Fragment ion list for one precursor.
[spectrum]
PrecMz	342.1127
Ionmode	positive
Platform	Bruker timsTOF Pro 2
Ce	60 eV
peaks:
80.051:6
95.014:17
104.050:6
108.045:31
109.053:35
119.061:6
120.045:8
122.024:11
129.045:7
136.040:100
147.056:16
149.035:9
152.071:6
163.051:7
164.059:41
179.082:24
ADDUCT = [M+H]+
FORMULA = C14H19N3O5S
SMILES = COc1ccc(C(=O)NC(C)C(=O)N2CCS(=O)(=O)CC2)cn1
NAME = N-[1-(1,1-dioxo-1lambda6-thiomorpholin-4-yl)-1-oxopropan-2-yl]-6-methoxypyridine-3-carboxamide
